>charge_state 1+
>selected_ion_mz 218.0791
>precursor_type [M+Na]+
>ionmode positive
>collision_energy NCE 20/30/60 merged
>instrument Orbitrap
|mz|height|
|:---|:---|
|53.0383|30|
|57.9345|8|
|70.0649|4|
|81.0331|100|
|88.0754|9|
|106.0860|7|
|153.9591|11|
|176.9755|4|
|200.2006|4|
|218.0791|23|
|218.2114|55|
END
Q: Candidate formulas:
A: C10H13NO3 (+1.7 ppm), C8H15F2NS (+2.8 ppm), C7H14FNO4 (-4.1 ppm)
Q: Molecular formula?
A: C10H13NO3
Q: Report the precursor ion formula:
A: C10H13NNaO3+
Q: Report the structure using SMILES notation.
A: O=C(O)c1coc(C2CCCCC2)n1
Q: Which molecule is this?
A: 2-Cyclohexyl-oxazole-4-carboxylic acid
